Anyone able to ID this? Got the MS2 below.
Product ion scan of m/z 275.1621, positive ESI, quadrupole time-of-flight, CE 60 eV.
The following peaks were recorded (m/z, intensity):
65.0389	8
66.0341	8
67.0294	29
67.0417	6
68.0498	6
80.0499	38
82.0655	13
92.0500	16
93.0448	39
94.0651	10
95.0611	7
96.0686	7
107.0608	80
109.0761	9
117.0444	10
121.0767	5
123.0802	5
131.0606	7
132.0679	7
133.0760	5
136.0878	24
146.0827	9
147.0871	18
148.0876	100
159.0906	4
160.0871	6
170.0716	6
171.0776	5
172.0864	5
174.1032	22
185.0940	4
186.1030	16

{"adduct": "[M+H]+", "neutral_mass": "274.1542", "precursor_ion": "C13H19N6O+", "fragments": "148.0876 C8H10N3+, 107.0608 C6H7N2+, 93.0448 C5H5N2+, 80.0499 C5H6N+, 67.0294 C3H3N2+", "formula": "C13H18N6O", "rdbe": "8", "groups": "methoxy, pyrrolidine, pyrimidine", "smiles": "COC1CN(c2nc(C)cc(C)n2)CC1c1c[nH]nn1"}
